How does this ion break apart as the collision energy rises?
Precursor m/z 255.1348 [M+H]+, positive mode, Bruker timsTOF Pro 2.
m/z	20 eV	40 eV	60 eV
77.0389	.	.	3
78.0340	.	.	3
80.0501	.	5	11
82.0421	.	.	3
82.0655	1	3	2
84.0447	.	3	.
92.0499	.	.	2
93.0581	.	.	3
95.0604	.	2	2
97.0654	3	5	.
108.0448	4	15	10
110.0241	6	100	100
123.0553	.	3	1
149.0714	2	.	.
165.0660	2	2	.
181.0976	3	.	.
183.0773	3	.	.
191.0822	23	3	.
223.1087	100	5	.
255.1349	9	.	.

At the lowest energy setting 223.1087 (C11H15N2O3+) is the base peak; at the highest, 110.0241 (C5H4NO2+) is.
- Major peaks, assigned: 223.1087 C11H15N2O3+, 191.0822 C10H11N2O2+, 110.0241 C5H4NO2+, 108.0448 C6H6NO+, 80.0501 C5H6N+
- Deduce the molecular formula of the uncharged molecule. C12H18N2O4
- Canonical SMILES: COCC1CC(OC)CN1C(=O)c1cc(C)on1
- Name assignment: 3-[(2S,4R)-4-methoxy-2-(methoxymethyl)pyrrolidine-1-carbonyl]-5-methyl-1,2-oxazole
